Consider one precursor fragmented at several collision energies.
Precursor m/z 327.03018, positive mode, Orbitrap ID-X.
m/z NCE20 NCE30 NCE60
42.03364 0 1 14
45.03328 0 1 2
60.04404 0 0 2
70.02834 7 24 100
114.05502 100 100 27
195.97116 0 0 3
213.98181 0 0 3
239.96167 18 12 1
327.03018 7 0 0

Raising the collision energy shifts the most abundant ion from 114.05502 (C5H8NO2+) to 70.02834 (C3H4NO+).
{"adduct": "[M+H]+", "formula": "C14H12Cl2N2O3", "smiles": "c1ccnc2c(OC(=O)N3CCOCC3)c(Cl)cc(Cl)c12"}
